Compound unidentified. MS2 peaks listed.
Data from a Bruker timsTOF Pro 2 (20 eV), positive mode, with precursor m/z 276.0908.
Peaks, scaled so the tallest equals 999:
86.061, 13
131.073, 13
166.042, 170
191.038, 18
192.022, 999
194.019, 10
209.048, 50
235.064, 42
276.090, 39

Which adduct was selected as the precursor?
[M+H]+
Determine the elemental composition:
C14H14ClN3O
Molecular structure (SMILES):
CC(CC#N)NC(=O)c1c(Cl)c2ccccc2n1C
